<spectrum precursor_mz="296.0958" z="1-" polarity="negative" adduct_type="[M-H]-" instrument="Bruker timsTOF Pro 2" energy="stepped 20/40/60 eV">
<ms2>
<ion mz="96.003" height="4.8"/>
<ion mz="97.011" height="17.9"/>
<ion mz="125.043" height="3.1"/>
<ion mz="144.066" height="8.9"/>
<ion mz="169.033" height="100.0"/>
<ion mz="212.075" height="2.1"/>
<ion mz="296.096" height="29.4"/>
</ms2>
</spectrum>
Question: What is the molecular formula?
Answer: C14H19NO4S
Question: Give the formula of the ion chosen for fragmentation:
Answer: C14H18NO4S-
Question: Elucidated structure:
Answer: O=C(O)CC1CN(C(=O)CCCc2cccs2)CCO1
